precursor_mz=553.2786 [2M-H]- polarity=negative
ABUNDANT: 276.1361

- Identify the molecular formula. C14H19N3O3
- Which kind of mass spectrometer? Bruker timsTOF Pro 2
- Energy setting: 20 eV
- CCS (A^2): 284.3
